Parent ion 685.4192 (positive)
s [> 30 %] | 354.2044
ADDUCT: [2M+Na]+
FORMULA: C20H29NO3
FRAGMENTS: 354.2044 C20H29NNaO3+
INSTRUMENT: Bruker timsTOF Pro 2
COLLISION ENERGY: 40 eV
CCS: 251.4
